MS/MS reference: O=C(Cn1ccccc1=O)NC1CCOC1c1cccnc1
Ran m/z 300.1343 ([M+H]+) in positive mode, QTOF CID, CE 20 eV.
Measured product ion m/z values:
108.045:6 136.040:100 165.103:12 300.135:69
